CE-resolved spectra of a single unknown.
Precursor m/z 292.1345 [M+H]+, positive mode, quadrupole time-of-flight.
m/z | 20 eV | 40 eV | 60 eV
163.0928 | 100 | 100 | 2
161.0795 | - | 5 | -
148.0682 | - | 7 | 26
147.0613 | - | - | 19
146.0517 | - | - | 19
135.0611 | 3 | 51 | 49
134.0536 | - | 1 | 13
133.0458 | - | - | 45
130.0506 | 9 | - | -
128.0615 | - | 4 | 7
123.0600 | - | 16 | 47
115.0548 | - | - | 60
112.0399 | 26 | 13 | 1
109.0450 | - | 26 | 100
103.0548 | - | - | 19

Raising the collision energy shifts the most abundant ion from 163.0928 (C11H12F+) to 109.0450 (C7H6F+).
Question: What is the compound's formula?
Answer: C16H18FNO3
Question: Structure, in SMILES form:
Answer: c1cc(F)c2c(c1)C(NC(=O)C1CC1C(=O)O)C(C)CC2
